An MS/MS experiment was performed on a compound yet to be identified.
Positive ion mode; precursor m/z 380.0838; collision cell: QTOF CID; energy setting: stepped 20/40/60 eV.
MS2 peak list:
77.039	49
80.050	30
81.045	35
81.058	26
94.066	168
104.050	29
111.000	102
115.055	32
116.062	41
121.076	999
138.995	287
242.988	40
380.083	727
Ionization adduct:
[M+H]+
Chemical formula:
C17H18ClN3O3S
Annotated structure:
O=C(NC1CCc2[nH]ncc2C1)C1(S(=O)(=O)c2ccc(Cl)cc2)CC1
